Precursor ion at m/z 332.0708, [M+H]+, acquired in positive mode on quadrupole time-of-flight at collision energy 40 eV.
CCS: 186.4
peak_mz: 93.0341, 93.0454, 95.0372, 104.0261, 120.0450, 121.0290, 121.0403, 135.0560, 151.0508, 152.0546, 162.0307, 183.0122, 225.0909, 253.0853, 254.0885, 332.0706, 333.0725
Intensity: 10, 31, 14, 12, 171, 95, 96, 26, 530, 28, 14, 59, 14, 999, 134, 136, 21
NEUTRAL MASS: 331.0627
FRAGMENTS: 253.0853 C14H11N3O2+
FORMULA: C15H13N3O4S
GROUPS: methoxy, benzene ring, pyridine
SMILES: COc1cnccc1-c1noc(-c2ccc(S(C)(=O)=O)cc2)n1
NAME: 4-[5-(4-methanesulfonylphenyl)-1,2,4-oxadiazol-3-yl]-3-methoxypyridine
